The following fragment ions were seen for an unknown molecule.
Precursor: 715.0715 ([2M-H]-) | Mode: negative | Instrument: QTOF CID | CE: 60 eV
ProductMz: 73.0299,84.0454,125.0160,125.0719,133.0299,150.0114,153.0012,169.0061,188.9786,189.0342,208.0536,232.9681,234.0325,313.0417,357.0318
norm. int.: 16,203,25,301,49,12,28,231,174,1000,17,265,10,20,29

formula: C14H15ClN2O5S
smiles: CCc1onc(C)c1NS(=O)(=O)c1cc(Cl)cc(C(=O)O)c1C
